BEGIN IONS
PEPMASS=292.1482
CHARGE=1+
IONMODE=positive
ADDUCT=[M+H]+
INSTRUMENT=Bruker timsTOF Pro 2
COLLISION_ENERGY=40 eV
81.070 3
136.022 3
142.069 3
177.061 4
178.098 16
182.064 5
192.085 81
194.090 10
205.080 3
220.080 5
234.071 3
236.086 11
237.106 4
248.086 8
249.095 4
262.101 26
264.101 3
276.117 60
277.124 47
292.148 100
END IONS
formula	C15H21N3OS
smiles	CCc1n[nH]c(=O)c(-c2nc(C(C)(C)C)cs2)c1CC
